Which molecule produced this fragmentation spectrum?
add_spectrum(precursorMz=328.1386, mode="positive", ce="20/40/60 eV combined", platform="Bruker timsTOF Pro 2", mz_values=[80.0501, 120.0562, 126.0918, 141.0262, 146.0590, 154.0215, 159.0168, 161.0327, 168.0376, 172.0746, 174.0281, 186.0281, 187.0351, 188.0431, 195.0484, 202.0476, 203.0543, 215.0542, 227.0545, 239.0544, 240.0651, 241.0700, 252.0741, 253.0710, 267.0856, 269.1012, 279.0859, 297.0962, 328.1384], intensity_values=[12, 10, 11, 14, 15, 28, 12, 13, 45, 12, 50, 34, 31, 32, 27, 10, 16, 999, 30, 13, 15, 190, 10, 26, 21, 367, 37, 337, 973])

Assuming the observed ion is [M+H]+, M is 328.1386 - 1.0073 = 327.1313 Da.
Taking C14H16F3N5O from the 39 candidates at 10 ppm (+1.9 ppm error, RDBE 8).
Main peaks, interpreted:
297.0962 C13H12F3N4O+, loss of methylamine (CH5N)
279.0859 C13H10F3N4+, loss of CH7NO
269.1012 C12H12F3N4+, loss of C2H5NO
241.0700 C10H8F3N4+, loss of C4H9NO
227.0545 C9H6F3N4+, loss of C5H11NO
215.0542 C8H6F3N4+, loss of C6H11NO
188.0431 C7H5F3N3+, loss of C7H12N2O
186.0281 C7H3F3N3+, loss of C7H14N2O
Fragment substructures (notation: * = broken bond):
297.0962 *C(=O)C1CCN(c2nccn3nc(C(F)(F)F)cc23)CC1
269.1012 *C1CCN(c2nccn3nc(C(F)(F)F)cc23)CC1
188.0431 *c1nccn2nc(C(F)(F)F)cc12
186.0281 *c1nccn2nc(C(F)(F)F)cc12
It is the C14H16F3N5O compound drawn as C1CN(c2nccn3nc(C(F)(F)F)cc23)CCC1C(=O)NC.
